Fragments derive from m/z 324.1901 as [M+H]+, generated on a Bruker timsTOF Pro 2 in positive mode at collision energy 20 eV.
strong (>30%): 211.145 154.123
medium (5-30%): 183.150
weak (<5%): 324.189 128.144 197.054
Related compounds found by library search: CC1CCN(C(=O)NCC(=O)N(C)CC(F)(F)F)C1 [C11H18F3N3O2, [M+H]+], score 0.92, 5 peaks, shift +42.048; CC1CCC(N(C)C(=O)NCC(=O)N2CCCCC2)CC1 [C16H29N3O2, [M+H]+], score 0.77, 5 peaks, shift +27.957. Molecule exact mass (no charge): 323.1821. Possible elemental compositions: C14H24F3N3O2 (+2.4 ppm), C9H22F5N7 (-8.9 ppm), C17H21N7 (-9.3 ppm); 24 CHNOPSFCl formulas within 10 ppm. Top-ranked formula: C14H24F3N3O2. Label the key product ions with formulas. 211.145 C11H19N2O2+, 183.150 C10H19N2O+, 154.123 C9H16NO+. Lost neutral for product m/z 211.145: C3H6F3N. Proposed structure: CC(C)C1CCN(C(=O)NCC(=O)N(C)CC(F)(F)F)CC1.
